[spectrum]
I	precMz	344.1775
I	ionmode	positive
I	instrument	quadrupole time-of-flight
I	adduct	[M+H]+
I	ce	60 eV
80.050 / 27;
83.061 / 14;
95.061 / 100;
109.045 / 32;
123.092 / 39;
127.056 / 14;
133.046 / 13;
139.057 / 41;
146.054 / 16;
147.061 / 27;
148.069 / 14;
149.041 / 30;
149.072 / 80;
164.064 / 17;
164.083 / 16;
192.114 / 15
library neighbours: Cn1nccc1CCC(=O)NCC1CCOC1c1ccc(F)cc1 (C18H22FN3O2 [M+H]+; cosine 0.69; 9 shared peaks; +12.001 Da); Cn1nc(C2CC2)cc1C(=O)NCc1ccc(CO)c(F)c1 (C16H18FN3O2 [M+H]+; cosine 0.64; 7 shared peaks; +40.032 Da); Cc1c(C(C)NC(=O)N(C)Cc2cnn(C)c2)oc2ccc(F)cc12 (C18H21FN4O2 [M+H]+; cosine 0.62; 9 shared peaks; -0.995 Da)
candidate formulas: C19H22FN3O2 (+1.8 ppm), C19H25N3OS (-4.7 ppm), C9H26ClN9OS (+9.5 ppm); 44 CHNOPSFCl formulas within 10 ppm
formula: C19H22FN3O2
fragments: 149.041 C9H6FO+; 139.057 C8H8FO+; 109.045 C7H6F+
smiles: COc1ccc(C2CC(NC(=O)c3cc(C4CC4)nn3C)C2)cc1F
